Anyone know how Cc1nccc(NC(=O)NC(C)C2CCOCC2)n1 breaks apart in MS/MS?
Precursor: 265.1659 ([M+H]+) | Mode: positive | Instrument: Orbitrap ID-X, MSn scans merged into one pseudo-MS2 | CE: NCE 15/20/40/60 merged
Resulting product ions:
(110.0710,100.0%) = C5H8N3+
(69.0445,32.3%) = C3H5N2+
(42.0338,30.2%) = C2H4N+
(93.0445,5.4%) = C5H5N2+
(136.0503,5.1%) = C6H6N3O+
(265.1659,5.0%) = C13H21N4O2+
